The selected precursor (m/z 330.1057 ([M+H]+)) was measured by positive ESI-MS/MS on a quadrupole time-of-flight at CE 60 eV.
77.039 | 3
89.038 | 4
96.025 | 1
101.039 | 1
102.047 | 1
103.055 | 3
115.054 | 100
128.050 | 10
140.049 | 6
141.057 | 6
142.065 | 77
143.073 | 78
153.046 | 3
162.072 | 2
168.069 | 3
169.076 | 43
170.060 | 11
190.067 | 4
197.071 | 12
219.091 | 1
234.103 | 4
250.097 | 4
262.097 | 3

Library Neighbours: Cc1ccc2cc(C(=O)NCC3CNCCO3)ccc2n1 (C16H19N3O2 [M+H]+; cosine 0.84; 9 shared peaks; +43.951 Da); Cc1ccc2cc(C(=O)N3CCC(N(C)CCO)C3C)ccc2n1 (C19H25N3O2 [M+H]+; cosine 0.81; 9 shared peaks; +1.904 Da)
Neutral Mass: 329.0976
Formula: C17H13F2N3O2
Fragments: 250.097 C15H12N3O+, 170.060 C11H8NO+, 169.076 C11H9N2+, 143.073 C10H9N+, 142.065 C10H8N+, 141.057 C10H7N+, 140.049 C10H6N+, 128.050 C9H6N+
Diagnostic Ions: 77.039 = phenyl
Groups: amide; benzene ring; pyridine
Smiles: Cc1ccc2cc(C(=O)Nc3ncccc3OC(F)F)ccc2n1
